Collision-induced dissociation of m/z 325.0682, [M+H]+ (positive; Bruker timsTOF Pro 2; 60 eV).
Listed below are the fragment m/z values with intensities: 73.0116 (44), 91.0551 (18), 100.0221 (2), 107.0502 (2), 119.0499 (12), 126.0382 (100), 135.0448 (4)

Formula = C14H16N2O3S2
Smiles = Cc1cnc(C(C)NS(=O)(=O)c2ccc3c(c2)CCO3)s1
